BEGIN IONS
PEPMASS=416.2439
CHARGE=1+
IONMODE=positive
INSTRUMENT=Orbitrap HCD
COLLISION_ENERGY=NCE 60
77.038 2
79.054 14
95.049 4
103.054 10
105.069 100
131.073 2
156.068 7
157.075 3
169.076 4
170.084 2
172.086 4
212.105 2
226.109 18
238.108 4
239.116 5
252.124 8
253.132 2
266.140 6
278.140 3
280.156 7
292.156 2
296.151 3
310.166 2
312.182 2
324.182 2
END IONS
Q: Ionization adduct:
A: [M+H]+
Q: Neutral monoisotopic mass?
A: 415.2372
Q: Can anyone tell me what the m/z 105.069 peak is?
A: C8H9+
Q: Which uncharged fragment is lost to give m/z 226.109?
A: C13H18O
Q: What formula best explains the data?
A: C25H29N5O
Q: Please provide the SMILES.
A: COCC1CCN(c2nnc(-c3cn(C)c4ccccc34)n2CCc2ccccc2)C1
